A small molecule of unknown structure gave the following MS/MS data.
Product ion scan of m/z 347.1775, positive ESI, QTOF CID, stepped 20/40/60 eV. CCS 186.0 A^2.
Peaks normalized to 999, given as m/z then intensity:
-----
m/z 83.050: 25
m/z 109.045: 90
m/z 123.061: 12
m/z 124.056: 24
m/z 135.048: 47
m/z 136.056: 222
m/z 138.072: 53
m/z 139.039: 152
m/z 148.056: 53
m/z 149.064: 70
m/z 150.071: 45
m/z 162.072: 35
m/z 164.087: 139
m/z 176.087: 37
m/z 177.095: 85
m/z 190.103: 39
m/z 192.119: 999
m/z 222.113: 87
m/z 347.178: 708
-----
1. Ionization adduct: [M+H]+
2. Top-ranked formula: C19H23FN2O3
3. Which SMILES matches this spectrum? Cc1cc(F)ccc1N1CCCC(NC(=O)c2oc(CO)cc2C)C1
